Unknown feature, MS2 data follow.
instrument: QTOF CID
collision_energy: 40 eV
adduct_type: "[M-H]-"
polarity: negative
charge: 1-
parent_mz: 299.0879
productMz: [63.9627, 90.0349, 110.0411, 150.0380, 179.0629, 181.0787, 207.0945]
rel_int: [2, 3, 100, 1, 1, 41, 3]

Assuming [M-H]-, what neutral mass results? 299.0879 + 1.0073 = 300.0952 Da.
Searched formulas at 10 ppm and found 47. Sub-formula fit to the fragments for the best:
C13H17FN2O3S +2.6 ppm, 100%
C7H18FN6O2PS +6.1 ppm, 100%
C16H16N2O2S +6.4 ppm, 100%
Fragment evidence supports C13H17FN2O3S and C16H16N2O2S equally; accepted formula C13H17FN2O3S at +2.6 ppm with RDBE 6.
Product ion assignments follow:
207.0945 C11H12FN2O-, loss of C2H4O2S
181.0787 C9H10FN2O-, loss of C4H6O2S
110.0411 C6H5FN-, loss of C7H11NO3S
90.0349 C6H4N-, loss of C7H12FNO3S
All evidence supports C13H17FN2O3S with the connectivity N(C(=O)CN(C)C1CCS(=O)(=O)C1)c1cccc(F)c1.
